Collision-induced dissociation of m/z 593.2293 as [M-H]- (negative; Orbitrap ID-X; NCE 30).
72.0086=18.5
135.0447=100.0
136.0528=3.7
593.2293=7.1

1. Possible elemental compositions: C35H34N2O7 (0.0 ppm), C44H31FO (+1.1 ppm), C28H37ClF2N6O2S (+1.8 ppm), C25H40F6N2O3S2 (-3.2 ppm); 313 CHNOPSFCl formulas within 5 ppm
2. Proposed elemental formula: C35H34N2O7
3. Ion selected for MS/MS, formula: C35H33N2O7-
4. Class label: Carboxylic acids and derivatives / Amino acids, peptides, and analogues
5. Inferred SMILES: Cc1cc(CNC(CO)C(=O)O)c(OCc2cccc(C#N)c2)cc1OCc1cccc(-c2ccc3c(c2)OCCO3)c1C
